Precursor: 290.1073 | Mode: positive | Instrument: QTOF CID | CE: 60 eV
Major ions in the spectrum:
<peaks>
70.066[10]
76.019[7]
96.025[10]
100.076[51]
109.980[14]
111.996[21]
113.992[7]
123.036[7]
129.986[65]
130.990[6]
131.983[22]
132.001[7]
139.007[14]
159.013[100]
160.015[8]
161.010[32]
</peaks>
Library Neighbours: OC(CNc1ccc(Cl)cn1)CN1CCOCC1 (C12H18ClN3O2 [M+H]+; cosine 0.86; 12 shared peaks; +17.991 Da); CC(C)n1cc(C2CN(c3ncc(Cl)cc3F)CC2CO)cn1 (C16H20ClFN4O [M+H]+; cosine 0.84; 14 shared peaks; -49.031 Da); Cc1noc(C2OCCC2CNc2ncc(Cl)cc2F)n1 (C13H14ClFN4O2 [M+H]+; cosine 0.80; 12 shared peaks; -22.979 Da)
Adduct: [M+H]+
Neutral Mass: 289.0993
Candidate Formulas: C12H17ClFN3O2 (+2.4 ppm), C18H12FN3 (-5.2 ppm), C10H21F2NO2S2 (+6.4 ppm), C14H16N3O2P (+7.0 ppm), C7H20ClN5O3S (+8.6 ppm); 33 CHNOPSFCl formulas within 10 ppm
Formula: C12H17ClFN3O2
Smiles: OC(CNc1ncc(Cl)cc1F)CN1CCOCC1
